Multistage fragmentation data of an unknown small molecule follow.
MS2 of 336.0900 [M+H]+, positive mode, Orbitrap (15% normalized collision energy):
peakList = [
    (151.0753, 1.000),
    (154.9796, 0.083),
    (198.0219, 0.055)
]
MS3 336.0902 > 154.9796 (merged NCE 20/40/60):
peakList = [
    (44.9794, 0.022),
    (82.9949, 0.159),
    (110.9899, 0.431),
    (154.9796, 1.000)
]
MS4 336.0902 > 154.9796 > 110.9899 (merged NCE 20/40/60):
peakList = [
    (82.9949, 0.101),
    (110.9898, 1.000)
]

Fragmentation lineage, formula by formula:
C16H18NO5S+ -(C10H15NO2)-> C6H3O3S+ -(CO2)-> C5H3OS+
1. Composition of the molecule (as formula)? C16H17NO5S
2. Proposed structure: COc1ccc(CN(C)C(=O)c2ccc(C(=O)O)s2)c(OC)c1
